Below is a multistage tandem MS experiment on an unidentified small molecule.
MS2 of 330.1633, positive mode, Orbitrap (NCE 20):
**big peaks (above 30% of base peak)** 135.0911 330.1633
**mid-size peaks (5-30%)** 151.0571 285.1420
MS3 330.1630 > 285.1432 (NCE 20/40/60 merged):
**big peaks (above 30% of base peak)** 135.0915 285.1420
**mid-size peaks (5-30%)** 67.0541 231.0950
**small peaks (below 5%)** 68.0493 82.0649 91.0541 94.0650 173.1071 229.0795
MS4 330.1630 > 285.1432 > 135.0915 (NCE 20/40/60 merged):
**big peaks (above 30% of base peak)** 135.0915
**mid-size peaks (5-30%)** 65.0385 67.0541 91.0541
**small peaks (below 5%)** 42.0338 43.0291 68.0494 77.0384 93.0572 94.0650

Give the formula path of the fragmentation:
C18H24N3OS+ -(CH3NO)-> C17H21N2S+ -(C9H10S)-> C8H11N2+
Adduct	[M+H]+
Formula	C18H23N3OS
Smiles	C1CCCC1(C(=O)NCc1cc(C2CC2)n(C)n1)c1cccs1
